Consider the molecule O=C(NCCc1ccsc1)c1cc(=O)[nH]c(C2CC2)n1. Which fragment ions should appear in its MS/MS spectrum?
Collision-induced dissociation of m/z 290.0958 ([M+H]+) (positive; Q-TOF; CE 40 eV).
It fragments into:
67.0538:5 68.0491:10 77.0381:14 78.0462:3 111.0266:100[C6H7S+] 113.0221:5 135.0556:15[C7H7N2O+] 163.0507:3[C8H7N2O2+] 180.0771:2[C8H10N3O2+]
CCS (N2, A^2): 169.3
